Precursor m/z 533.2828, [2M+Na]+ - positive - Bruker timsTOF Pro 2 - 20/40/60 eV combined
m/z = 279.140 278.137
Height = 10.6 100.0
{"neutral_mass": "255.1471", "formula": "C13H21NO4"}
